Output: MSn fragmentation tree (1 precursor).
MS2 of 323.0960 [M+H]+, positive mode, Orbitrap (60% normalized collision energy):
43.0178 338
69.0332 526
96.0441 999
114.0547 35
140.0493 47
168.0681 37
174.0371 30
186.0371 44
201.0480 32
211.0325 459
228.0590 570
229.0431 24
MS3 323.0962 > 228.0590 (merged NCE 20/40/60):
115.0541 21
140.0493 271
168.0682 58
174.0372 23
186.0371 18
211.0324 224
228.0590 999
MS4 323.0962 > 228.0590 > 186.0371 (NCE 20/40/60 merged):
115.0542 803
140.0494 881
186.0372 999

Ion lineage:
C17H15N4OS+ -(C5H5NO)-> C12H10N3S+ -(CH2N2)-> C11H8NS+
- Best-fit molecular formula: C17H14N4OS
- Proposed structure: Cc1ocnc1CNc1ncnc2sc(-c3ccccc3)cc12
